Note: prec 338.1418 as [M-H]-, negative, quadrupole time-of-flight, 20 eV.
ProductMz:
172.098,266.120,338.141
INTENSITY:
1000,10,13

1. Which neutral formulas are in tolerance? C10H20ClF2N9 (-2.2 ppm), C17H22FNO5 (+2.6 ppm), C12H25N3O6S (+7.9 ppm), C18H21N5S (-7.9 ppm), C15H30ClNOS2 (+9.9 ppm); 43 CHNOPSFCl formulas within 10 ppm
2. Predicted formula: C17H22FNO5
3. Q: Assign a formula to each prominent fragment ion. 172.098 C8H14NO3-
4. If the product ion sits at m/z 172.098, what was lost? C9H7FO2
5. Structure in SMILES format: COc1ccc(CC(=O)N(CCC(=O)O)C2CCOCC2)cc1F
6. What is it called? 3-[2-(3-fluoro-4-methoxyphenyl)-N-(oxan-4-yl)acetamido]propanoic acid
